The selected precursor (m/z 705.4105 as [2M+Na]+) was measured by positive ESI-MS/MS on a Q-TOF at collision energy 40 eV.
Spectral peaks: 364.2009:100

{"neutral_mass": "341.2103", "formula": "C20H27N3O2", "rdbe": "9"}
